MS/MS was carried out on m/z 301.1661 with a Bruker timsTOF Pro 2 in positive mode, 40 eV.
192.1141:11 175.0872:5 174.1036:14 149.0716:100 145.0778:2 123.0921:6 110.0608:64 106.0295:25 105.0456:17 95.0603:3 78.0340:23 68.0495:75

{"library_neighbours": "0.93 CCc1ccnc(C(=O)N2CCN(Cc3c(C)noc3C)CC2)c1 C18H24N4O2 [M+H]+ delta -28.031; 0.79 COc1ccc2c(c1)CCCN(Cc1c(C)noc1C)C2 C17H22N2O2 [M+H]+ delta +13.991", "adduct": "[M+H]+", "formula": "C16H20N4O2", "groups": "amide, tertiary amine, pyridine, piperazine", "smiles": "N1(Cc2c(C)noc2C)CCN(C(=O)c2ccccn2)CC1"}
